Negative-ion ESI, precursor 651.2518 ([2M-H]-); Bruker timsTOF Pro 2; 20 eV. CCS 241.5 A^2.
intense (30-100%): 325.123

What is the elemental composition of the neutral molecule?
C15H22N2O4S
